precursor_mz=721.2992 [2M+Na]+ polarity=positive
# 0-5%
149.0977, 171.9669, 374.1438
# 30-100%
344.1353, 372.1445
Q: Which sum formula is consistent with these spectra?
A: C19H19N5O2
Q: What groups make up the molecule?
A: amide, benzene ring, pyrimidine, alkyne
Q: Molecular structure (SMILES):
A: C#CCCC1(CCC(=O)Nc2ccc3nc4n(c(=O)c3c2)CCC4)N=N1
Q: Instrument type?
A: Bruker timsTOF Pro 2
Q: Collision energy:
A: 20/40/60 eV combined
Q: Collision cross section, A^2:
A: 252.2
